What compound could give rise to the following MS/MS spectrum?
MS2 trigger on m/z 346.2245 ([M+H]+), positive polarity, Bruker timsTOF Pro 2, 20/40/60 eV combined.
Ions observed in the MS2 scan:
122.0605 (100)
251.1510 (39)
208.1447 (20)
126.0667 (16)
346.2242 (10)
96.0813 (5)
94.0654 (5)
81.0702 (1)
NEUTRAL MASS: 345.2165
PRECURSOR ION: C18H28N5O2+
FRAGMENTS: 251.1510 C12H19N4O2+, 208.1447 C11H18N3O+, 126.0667 C5H8N3O+, 122.0605 C7H8NO+, 96.0813 C6H10N+, 94.0654 C6H8N+
FORMULA: C18H27N5O2
RDBE: 8
GROUPS: amide
SMILES: Cc1ccc(C(=O)NC2CCCCC2Cc2nn(C)c(=O)n2C)n1C
